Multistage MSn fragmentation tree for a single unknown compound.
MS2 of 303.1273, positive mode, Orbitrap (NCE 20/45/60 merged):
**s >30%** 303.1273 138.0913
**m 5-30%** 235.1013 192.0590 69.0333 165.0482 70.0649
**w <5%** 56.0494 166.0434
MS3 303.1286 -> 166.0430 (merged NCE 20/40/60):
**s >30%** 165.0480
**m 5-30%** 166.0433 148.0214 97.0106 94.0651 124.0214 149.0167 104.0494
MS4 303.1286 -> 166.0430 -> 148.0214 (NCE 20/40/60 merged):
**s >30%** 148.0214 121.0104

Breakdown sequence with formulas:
C15H19N4OS+ -(C8H11NO)-> C7H8N3S+
{"adduct": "[M+H]+", "formula": "C15H18N4OS", "smiles": "Cc1csc2c(N3CCN(C(=O)C4CC4)CC3)ncnc12"}
